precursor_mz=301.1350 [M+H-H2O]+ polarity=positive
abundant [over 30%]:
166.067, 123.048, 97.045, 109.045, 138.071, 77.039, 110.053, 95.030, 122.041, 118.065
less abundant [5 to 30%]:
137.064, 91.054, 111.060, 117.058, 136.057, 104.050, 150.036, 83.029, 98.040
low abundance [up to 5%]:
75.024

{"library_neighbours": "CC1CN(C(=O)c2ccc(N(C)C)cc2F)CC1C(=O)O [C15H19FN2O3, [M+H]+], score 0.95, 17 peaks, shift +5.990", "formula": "C17H19FN2O3", "fragments": "166.067 C9H9FNO+; 123.048 C7H6FN+; 97.045 C6H6F+", "groups": "amide, alcohol, methoxy, aniline nitrogen, benzene ring, aryl fluoride", "smiles": "COc1ccc(NC(=O)c2ccc(N(C)C)cc2F)cc1CO", "instrument": "Bruker timsTOF Pro 2", "collision_energy": "60 eV", "ccs": "169.6"}
